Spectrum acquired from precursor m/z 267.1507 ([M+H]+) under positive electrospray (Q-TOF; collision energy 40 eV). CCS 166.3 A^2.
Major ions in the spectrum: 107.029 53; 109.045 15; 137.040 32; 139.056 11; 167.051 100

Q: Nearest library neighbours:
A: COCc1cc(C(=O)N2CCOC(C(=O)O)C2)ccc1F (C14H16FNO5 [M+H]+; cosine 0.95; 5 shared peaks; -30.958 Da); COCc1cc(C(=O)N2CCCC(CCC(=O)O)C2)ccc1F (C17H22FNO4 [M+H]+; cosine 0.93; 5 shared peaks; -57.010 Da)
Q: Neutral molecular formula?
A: C14H19FN2O2
Q: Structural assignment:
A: COCc1cc(C(=O)N(C)C2CCNC2)ccc1F
